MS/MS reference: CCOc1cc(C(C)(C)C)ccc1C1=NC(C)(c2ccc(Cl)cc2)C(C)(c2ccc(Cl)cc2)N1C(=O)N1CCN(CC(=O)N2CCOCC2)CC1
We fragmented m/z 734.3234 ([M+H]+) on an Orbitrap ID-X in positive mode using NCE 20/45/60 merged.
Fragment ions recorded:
strong (>30%): 125.071 [C6H9N2O+] 240.135 [C11H18N3O3+]
medium (5-30%): 70.028 [C3H4NO+] 100.075 [C5H10NO+] 127.086 [C6H11N2O+] 153.066 [C7H9N2O2+] 198.124 [C9H16N3O2+] 212.140 [C10H18N3O2+]
weak (<5%): 56.049 [C3H6N+] 97.076 [C5H9N2+] 114.055 [C5H8NO2+] 114.091 [C6H12NO+]
